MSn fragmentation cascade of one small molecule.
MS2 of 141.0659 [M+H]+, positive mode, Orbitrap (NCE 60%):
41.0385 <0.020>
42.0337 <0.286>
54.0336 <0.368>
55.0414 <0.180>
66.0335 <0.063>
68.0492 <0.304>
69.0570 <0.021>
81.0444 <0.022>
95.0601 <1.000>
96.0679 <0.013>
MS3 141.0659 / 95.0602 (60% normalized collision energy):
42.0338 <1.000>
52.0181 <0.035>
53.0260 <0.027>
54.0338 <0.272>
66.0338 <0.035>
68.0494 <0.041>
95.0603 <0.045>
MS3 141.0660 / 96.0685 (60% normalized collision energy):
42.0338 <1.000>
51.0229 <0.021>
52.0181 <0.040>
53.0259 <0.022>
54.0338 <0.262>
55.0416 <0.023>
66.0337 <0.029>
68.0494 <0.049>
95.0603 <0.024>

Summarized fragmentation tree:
C6H9N2O2+, minus CH2O2 gives C5H7N2+
C6H9N2O2+, minus CHO2 gives C5H8N2+
- Best-fit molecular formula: C6H8N2O2
- Give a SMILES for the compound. Cn1cc(CC(=O)O)cn1
